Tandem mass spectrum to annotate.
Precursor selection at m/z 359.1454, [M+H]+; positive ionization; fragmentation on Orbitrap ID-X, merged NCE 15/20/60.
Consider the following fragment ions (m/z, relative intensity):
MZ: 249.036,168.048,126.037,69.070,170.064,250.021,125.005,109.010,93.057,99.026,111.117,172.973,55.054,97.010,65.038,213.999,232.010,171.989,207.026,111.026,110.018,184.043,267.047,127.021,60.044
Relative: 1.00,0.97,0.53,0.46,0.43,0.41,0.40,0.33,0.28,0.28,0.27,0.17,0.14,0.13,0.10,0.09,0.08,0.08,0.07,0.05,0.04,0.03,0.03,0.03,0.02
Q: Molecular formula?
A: C16H26N2O3S2
Q: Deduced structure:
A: CC(=O)NCCc1ccc(S(=O)(=O)NC2CCCCCCC2)s1
